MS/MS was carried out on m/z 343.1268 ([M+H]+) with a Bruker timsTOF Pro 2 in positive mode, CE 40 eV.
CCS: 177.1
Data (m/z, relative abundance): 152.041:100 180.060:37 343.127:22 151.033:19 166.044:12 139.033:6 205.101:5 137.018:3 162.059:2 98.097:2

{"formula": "C14H22N4O2S2", "smiles": "Cc1nc2sccn2c1CN(C)S(=O)(=O)N1CCCC(C)C1"}
